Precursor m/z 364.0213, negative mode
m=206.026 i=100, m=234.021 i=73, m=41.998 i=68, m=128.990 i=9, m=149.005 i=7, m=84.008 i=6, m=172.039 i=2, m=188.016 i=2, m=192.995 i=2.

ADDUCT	[M-H]-
FORMULA	C17H13ClFNO3S
PRECURSOR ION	C17H12ClFNO3S-
FRAGMENTS	41.998 CNO-
SMILES	O=C(NCC(O)c1ccc(-c2ccsc2)o1)c1c(F)cccc1Cl
INSTRUMENT	Orbitrap ID-X
COLLISION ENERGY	20% (normalized)
